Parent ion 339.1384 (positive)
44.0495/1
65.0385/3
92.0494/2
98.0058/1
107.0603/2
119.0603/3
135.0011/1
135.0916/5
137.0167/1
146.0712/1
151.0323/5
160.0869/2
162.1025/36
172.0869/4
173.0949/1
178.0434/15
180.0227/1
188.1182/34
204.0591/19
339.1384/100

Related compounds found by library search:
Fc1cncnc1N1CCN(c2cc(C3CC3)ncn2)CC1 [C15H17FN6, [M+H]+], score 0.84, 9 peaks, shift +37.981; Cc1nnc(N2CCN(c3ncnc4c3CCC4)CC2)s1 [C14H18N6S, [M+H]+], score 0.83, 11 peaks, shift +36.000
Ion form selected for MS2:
[M+H]+
Possible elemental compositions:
C8H22Cl2F2N8 (-0.4 ppm), C17H18N6S (-0.7 ppm), C15H20FN4O2P (+1.0 ppm), C9H22N8O2S2 (+1.2 ppm), C19H19ClN4 (+3.8 ppm); 33 CHNOPSFCl formulas within 5 ppm
Assigned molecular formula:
C17H18N6S
Output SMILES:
c1cc2sc(N3CCN(c4ncnc5c4CCC5)CC3)nc2cn1
MS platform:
Orbitrap ID-X, MSn scans merged into one pseudo-MS2
Energy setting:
NCE 20/40/45/60 merged
